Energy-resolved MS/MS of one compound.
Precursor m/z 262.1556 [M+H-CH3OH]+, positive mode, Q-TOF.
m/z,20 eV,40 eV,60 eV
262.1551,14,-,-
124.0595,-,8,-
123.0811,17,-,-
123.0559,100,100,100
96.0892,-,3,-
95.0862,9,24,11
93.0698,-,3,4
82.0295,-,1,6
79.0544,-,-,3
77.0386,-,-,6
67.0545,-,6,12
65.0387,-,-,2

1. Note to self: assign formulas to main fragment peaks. 123.0811 C8H11O+, 123.0559 C6H7N2O+, 95.0862 C7H11+, 67.0545 C5H7+
2. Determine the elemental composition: C15H23N3O3
3. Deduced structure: COC(=O)C1CCCCCC1NC(=O)c1cn(C)nc1C
